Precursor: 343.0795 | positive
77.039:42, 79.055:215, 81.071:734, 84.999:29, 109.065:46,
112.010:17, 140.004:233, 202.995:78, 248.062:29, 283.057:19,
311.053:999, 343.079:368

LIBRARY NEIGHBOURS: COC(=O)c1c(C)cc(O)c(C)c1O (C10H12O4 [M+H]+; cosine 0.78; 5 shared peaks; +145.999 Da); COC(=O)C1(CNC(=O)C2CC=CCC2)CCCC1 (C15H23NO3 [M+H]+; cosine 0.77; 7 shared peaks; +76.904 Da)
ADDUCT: [M+H]+
CANDIDATE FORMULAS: C17H17F3S2 (-0.4 ppm), C6H18Cl2F2N8S (+0.6 ppm), C14H18N2O4S2 (+4.2 ppm), C9H16FN4O7P (-5.4 ppm), C19H16Cl2N2 (+9.3 ppm); 109 CHNOPSFCl formulas within 10 ppm
FORMULA: C14H18N2O4S2
FRAGMENTS: 311.053 C13H15N2O3S2+, 81.071 C6H9+, 79.055 C6H7+
NEUTRAL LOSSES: CH4O (methanol) to 311.053
NAME: 3-(2-methanesulfonylthiophen-3-yl)-5-(3-methoxycyclohexyl)-1,2,4-oxadiazole
SMILES: COC1CCCC(c2nc(-c3ccsc3S(C)(=O)=O)no2)C1
INSTRUMENT: Bruker timsTOF Pro 2
COLLISION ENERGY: stepped 20/40/60 eV
